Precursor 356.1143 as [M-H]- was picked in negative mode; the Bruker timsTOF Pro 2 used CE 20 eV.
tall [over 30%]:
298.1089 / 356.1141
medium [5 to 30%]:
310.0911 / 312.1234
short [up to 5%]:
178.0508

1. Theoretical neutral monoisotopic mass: 357.1212
2. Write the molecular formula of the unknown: C19H19NO6
3. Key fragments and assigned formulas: 312.1234 C18H18NO4-; 298.1089 C17H16NO4-
4. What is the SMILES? O=C(O)COc1ccc(CCNC(=O)c2cccc3c2OCCO3)cc1
